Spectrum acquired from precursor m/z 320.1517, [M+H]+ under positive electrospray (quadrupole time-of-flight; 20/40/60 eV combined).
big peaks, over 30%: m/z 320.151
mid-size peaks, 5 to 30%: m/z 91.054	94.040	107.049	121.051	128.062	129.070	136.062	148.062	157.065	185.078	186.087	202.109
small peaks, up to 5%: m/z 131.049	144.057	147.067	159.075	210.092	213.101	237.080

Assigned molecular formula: C18H17N5O. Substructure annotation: aniline nitrogen, benzene ring, piperidine. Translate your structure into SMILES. C1=CC2(CCCN(c3nccn4cnnc34)C2)Oc2ccccc21. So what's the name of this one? 1'-{[1,2,4]triazolo[4,3-a]pyrazin-8-yl}spiro[chromene-2,3'-piperidine].
